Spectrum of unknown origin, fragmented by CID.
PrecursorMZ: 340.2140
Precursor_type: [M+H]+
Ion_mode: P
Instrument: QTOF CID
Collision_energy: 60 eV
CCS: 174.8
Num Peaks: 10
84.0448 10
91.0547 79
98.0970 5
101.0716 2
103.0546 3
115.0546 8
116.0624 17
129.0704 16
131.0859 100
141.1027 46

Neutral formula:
C19H25N5O
Resolved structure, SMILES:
CC(Cn1cncn1)NC(=O)N(C1CC1)C1CCCc2ccccc21
Can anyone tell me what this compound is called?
1-cyclopropyl-1-(1,2,3,4-tetrahydronaphthalen-1-yl)-3-[1-(1H-1,2,4-triazol-1-yl)propan-2-yl]urea
